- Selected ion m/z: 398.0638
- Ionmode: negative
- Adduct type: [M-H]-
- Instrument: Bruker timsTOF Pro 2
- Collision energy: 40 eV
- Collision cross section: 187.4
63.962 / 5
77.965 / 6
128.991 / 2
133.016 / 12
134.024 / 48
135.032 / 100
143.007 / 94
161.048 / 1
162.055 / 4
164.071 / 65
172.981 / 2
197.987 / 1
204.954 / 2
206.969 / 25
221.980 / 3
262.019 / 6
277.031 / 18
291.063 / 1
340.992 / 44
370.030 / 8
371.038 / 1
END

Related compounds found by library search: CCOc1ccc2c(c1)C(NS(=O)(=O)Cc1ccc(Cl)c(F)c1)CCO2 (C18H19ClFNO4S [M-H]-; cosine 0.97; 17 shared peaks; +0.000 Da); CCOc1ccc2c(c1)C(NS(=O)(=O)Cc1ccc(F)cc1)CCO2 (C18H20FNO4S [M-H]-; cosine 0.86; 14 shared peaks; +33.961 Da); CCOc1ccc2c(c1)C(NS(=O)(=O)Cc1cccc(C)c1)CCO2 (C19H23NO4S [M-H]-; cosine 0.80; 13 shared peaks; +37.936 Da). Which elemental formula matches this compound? C18H19ClFNO4S. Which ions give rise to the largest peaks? 370.030 C16H14ClFNO4S-, 206.969 C7H5ClFO2S-, 164.071 C9H10NO2-, 143.007 C7H5ClF-, 77.965 NO2S-. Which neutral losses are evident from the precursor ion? C2H4 (ethylene) to 370.030. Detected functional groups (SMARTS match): sulfonamide; benzene ring; aryl fluoride; aryl chloride. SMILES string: CCOc1ccc2c(c1)C(NS(=O)(=O)Cc1ccc(F)c(Cl)c1)CCO2.
